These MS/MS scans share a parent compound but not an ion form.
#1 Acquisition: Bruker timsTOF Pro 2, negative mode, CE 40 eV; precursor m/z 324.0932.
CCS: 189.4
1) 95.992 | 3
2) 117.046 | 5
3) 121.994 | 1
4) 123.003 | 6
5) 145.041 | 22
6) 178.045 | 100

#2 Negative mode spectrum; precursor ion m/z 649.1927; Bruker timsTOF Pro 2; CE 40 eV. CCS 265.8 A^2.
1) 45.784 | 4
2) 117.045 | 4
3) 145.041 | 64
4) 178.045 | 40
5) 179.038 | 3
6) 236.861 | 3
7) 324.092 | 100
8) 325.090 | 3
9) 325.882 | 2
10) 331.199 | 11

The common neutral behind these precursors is 325.1005 from 324.0932 as [M-H]-; 325.1000 from 649.1927 as [2M-H]-.
1. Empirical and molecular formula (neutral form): C16H15N5OS
2. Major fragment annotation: from the [2M-H]- precursor, 324.092 C16H14N5OS-; 178.045 C8H8N3S-; 145.041 C8H5N2O-; 117.045 C7H5N2-
3. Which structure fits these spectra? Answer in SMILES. CCc1nc(NCc2ccc3[nH]c(=O)[nH]c3c2)c2ccsc2n1
